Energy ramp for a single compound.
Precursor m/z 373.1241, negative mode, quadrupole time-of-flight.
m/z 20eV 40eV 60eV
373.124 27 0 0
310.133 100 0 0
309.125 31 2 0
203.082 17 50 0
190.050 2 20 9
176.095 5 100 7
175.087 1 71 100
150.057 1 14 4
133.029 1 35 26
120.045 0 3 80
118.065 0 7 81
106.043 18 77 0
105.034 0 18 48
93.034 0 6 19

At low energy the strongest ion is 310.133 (C18H18N2O3-), but at high energy 175.087 (C10H11N2O-) outgrows it.
Question: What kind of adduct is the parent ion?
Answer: [M-H]-
Question: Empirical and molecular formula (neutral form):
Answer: C19H22N2O4S
Question: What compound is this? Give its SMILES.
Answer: C(=O)(CNC(=O)Cc1ccc(O)cc1)NCc1ccc(CS(C)=O)cc1
